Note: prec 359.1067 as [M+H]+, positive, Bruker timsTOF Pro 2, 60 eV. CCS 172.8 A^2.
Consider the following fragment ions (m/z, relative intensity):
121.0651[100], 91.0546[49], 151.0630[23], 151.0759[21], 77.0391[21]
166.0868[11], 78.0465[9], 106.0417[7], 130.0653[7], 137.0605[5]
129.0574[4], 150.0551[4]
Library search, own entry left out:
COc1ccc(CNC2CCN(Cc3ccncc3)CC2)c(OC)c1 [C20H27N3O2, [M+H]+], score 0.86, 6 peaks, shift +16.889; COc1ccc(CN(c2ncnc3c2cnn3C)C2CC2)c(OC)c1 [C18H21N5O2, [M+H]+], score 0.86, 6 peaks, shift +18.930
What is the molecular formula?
C18H18N2O4S
Which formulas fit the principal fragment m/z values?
151.0759 C9H11O2+, 151.0630 C8H9NO2+, 121.0651 C8H9O+, 91.0546 C7H7+, 77.0391 C6H5+
What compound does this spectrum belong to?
N-[(2,4-dimethoxyphenyl)methyl]quinoline-3-sulfonamide
Candidate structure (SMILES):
COc1ccc(CNS(=O)(=O)c2cnc3ccccc3c2)c(OC)c1
